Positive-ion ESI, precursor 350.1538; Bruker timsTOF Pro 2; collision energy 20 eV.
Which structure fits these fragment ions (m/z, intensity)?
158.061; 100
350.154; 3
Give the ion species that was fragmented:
[M+H]+
Anyone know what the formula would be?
C17H23N3O3S
Determine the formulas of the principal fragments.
158.061 C10H8NO+
Proposed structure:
Cn1cc(C(=O)N2CCCCC2CNS(C)(=O)=O)c2ccccc21
